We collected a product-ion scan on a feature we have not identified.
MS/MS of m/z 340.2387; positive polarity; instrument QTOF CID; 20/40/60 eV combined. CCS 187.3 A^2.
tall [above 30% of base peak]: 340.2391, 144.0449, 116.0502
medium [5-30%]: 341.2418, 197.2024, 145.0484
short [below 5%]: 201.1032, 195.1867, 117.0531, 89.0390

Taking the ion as [M+H]+, the neutral mass is 340.2387 - 1.0073 = 339.2314 Da.
Candidate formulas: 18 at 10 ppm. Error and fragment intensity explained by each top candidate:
C13H31ClFN7 +0.2 ppm, 60%
C21H29N3O +1.1 ppm, 88%
C18H30FN3O2 -2.3 ppm, 8%
C16H29F4N3 +4.9 ppm, 6%
C14H26FN9 +5.6 ppm, 32%
Taking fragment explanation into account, C21H29N3O ranks highest (+1.1 ppm; RDBE 9).
Main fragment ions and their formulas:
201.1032 C12H13N2O+, loss of C9H17N
197.2024 C12H25N2+, loss of C9H5NO
144.0449 C9H6NO+, loss of C12H24N2
116.0502 C8H6N+, loss of C13H24N2O
For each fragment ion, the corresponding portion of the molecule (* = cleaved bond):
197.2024 *N1CCCN(CC2CCCCC2)CC1
144.0449 *C(=O)c1ccc2cc[nH]c2c1
116.0502 *c1ccc2cc[nH]c2c1
The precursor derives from 6-[4-(cyclohexylmethyl)-1,4-diazepane-1-carbonyl]-1H-indole (C21H29N3O), SMILES O=C(c1ccc2cc[nH]c2c1)N1CCCN(CC2CCCCC2)CC1.
